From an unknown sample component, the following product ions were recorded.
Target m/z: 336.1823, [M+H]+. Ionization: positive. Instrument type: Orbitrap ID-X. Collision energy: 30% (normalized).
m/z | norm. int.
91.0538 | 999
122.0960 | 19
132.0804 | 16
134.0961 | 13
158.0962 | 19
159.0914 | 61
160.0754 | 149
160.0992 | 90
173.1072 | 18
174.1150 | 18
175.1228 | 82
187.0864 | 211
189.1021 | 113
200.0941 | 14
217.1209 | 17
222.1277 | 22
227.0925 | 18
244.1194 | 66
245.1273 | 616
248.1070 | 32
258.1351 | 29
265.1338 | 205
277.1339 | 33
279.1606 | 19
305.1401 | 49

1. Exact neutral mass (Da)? 335.1746
2. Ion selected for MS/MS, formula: C19H22N5O+
3. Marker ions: 91.0538 = benzyl/tropylium
4. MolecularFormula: C19H21N5O
5. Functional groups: amide; aniline nitrogen; benzene ring
6. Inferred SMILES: Cc1ccc(Nc2n[nH]nc2C(=O)N(C)Cc2ccccc2)cc1C
7. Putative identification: N-benzyl-5-((3,4-dimethylphenyl)amino)-N-methyl-1H-1,2,3-triazole-4-carboxamide
